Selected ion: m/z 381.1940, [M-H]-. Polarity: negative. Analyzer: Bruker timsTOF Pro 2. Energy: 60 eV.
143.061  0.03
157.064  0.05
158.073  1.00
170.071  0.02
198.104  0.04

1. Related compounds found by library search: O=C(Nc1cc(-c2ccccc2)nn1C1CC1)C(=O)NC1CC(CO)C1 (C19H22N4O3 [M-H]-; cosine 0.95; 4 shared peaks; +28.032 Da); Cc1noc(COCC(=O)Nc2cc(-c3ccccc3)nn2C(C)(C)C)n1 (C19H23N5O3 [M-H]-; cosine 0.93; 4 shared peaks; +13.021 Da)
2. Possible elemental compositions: C15H32Cl2N6O (-0.5 ppm), C21H26N4O3 (+2.1 ppm), C12H31N8O2PS (-4.1 ppm), C16H32F2N4S2 (-6.2 ppm); 62 CHNOPSFCl formulas within 10 ppm
3. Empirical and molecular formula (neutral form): C21H26N4O3
4. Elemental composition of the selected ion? C21H25N4O3-
5. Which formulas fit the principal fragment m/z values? 198.104 C12H12N3-, 158.073 C9H8N3-
6. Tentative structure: CC1CC(NC(=O)C(=O)Nc2cc(-c3ccccc3)nn2C2CC2)CCC1O
